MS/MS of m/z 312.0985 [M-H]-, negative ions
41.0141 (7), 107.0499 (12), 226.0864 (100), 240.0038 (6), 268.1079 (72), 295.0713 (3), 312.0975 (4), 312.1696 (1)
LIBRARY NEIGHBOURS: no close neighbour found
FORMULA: C16H15N3O4
FRAGMENTS: 295.0713 C16H11N2O4-, 268.1079 C15H14N3O2-, 107.0499 C7H7O-, 41.0141 CHN2-
SMILES: NC(N)=Nc1ccc(C(=O)Oc2ccc(CC(=O)O)cc2)cc1
INSTRUMENT: Orbitrap ID-X
COLLISION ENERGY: NCE 15%
